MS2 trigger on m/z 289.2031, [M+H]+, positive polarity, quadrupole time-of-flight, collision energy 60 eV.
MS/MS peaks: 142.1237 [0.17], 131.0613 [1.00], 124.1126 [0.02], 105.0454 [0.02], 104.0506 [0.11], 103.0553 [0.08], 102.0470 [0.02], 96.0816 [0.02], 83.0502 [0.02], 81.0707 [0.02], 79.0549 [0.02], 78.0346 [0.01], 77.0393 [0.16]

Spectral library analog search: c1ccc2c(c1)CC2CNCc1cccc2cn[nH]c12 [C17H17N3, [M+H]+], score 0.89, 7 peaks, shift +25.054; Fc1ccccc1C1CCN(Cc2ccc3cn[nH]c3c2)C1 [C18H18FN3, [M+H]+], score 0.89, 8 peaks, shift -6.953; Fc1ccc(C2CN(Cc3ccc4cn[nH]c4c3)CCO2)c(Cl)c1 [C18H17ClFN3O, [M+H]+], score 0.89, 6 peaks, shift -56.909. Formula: C16H24N4O. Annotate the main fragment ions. 142.1237 C8H16NO+, 131.0613 C8H7N2+, 77.0393 C6H5+. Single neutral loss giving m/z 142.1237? C8H9N3. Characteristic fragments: 77.0393 = phenyl. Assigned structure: c1ccc(CNCCN2CCC(CO)CC2)c2[nH]ncc12.
